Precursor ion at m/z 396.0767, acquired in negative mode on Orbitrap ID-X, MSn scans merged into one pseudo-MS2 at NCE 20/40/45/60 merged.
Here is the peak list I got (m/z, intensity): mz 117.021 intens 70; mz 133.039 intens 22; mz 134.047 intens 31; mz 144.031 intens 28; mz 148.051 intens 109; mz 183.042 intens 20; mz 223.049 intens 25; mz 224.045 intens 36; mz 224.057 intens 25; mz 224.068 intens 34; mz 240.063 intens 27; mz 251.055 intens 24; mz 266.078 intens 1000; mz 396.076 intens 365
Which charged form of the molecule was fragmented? [M-H]-
From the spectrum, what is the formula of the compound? C18H13ClFN7O
2D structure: Cc1nn(-c2ncnc3nc[nH]c23)c2c1C(c1ccc(F)cc1Cl)CC(=O)N2
Which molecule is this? TM-N1324
